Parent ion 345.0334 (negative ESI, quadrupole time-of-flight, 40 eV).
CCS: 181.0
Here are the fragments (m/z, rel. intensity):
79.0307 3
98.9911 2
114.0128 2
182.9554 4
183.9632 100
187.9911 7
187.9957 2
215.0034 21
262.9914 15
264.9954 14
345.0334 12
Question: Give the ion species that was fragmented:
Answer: [M-H]-
Question: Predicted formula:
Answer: C14H11ClN6OS
Question: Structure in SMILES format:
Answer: Cn1cnnc1Sc1ccc(NC(=O)c2cnccn2)cc1Cl
